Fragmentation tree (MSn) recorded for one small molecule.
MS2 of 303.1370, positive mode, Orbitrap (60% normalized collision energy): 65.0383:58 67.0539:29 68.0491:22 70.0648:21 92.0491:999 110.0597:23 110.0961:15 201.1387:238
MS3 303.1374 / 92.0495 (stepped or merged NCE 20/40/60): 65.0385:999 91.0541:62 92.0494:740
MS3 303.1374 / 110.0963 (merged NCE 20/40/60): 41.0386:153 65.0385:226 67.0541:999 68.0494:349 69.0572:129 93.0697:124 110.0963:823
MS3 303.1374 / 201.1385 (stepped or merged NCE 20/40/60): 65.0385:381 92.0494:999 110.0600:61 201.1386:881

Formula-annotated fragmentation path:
C16H20ClN4+, minus C10H14ClN3 gives C6H6N+
C16H20ClN4+, minus C9H8ClN3 gives C7H12N+
C16H20ClN4+, minus C3H3ClN2 gives C13H17N2+
1. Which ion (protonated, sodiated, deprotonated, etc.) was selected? [M+H]+
2. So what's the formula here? C16H19ClN4
3. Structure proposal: Clc1cnn(C2CC3CCC(C2)N3Cc2cccnc2)c1
